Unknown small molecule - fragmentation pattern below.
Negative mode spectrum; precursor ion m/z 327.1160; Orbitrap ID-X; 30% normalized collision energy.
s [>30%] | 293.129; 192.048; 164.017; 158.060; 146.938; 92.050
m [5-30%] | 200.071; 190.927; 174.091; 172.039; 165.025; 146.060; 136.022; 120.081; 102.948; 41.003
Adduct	[M-H]-
Formula	C18H20N2O2S
Groups	amide; thioether; benzene ring
Smiles	Cc1ccc(NC(=O)CSCC(=O)Nc2ccccc2)c(C)c1
